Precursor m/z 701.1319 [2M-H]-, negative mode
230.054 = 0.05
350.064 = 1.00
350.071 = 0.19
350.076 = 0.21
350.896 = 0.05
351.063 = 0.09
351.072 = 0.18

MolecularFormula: C15H17N3O3S2. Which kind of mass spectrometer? Bruker timsTOF Pro 2. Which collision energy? 20 eV. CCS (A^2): 243.7.
